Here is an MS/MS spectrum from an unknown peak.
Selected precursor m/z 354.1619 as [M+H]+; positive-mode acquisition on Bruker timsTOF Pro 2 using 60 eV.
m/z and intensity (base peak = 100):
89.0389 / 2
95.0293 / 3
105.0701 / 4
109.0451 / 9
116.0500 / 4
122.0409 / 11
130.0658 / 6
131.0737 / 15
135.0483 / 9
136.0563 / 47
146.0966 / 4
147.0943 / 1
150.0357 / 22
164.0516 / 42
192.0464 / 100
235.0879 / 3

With [M+H]+ as the ion type, we get M = 354.1619 - 1.0073 = 353.1546.
Accurate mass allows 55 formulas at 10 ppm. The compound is C20H20FN3O2 (+1.9 ppm, 12 rings plus double bonds).
Top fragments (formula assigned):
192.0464 C10H7FNO2+, loss of C10H14N2
164.0516 C9H7FNO+, loss of C11H14N2O
150.0357 C8H5FNO+, loss of C12H16N2O
136.0563 C8H7FN+, loss of C12H14N2O2
135.0483 C8H6FN+, loss of C12H15N2O2
122.0409 C7H5FN+, loss of C13H16N2O2
109.0451 C7H6F+, loss of C13H15N3O2; fluorobenzyl
The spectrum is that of 7-fluoro-6-(1-methyl-2,3,4,5-tetrahydro-1H-1,4-benzodiazepine-4-carbonyl)-1,2,3,4-tetrahydroquinolin-2-one, C20H20FN3O2, SMILES CN1CCN(C(=O)c2cc3c(cc2F)NC(=O)CC3)Cc2ccccc21.
